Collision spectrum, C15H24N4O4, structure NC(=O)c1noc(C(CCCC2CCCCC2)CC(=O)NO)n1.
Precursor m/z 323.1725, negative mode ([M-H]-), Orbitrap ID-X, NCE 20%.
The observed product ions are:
41.0141 4 = CHN2-, 41.9981 15 = CNO-, 194.1549 4 = C12H20NO-, 195.1382 5 = C12H19O2-, 238.1442 100, 280.1657 6 = C14H22N3O3-
